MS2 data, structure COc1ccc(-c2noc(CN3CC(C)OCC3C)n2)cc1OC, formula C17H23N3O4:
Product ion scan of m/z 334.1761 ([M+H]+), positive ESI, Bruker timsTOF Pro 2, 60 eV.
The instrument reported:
big peaks (30-100%) at m/z 70.065 [C4H8N+] 128.107 [C7H14NO+].
mid-size peaks (5-30%) at m/z 71.073 [C4H9N+] 85.089 [C5H11N+] 86.060 [C4H8NO+] 98.097 [C6H12N+] 110.097 [C7H12N+].
